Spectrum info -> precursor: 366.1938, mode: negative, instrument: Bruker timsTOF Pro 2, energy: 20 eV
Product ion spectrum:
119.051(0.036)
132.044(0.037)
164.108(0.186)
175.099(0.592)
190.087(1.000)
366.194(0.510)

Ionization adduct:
[M-H]-
Molecular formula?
C20H25N5O2
What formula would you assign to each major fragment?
190.087 C11H12NO2-, 175.099 C9H11N4-, 164.108 C10H14NO-, 119.051 C8H7O-
Identify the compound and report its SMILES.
CC(CCc1ccc(O)cc1)NC(=O)Nc1cnc2c(cnn2C(C)C)c1
